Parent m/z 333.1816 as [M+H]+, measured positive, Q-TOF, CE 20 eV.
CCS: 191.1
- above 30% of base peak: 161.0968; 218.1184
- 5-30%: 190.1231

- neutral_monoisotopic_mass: 332.1736
- Composition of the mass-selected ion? C18H25N2O4+
- Propose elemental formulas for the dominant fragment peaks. 218.1184 C13H16NO2+; 190.1231 C12H16NO+; 161.0968 C11H13O+
- Give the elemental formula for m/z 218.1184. C13H16NO2+
- Mass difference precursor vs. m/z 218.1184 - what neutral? C5H9NO2
- Composition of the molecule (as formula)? C18H24N2O4
- Number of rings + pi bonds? 8
- What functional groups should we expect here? lactone, amide, benzene ring
- SMILES: CC1CC(NC(=O)CNC(=O)c2ccc(C(C)(C)C)cc2)C(=O)O1
